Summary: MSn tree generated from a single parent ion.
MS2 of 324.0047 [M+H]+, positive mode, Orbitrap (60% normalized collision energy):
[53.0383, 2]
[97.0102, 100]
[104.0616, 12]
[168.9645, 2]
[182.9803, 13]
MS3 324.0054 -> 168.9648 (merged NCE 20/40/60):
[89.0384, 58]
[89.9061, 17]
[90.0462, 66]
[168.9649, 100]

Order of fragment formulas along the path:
C14H15BrNOS+ -(C7H9NOS)-> C7H6Br+
{"formula": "C14H14BrNOS", "smiles": "O=C(CCc1ccccc1Br)NCc1ccsc1"}
